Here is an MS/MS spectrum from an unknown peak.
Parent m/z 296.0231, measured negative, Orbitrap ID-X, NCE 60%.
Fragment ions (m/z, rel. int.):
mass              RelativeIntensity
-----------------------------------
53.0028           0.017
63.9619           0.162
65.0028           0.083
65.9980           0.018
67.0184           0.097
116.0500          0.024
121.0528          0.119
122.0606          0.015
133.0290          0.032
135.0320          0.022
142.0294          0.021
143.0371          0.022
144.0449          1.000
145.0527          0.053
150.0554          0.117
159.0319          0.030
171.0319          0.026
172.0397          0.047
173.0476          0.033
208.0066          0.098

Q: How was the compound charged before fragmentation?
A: [M-H]-
Q: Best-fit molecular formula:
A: C12H11NO6S
Q: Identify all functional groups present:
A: carboxylic acid, methoxy, aniline nitrogen, sulfonamide, benzene ring, furan
Q: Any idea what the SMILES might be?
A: COc1ccc(C(=O)O)c(NS(=O)(=O)c2ccoc2)c1
Q: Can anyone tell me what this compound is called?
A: 2-(furan-3-sulfonamido)-4-methoxybenzoic acid
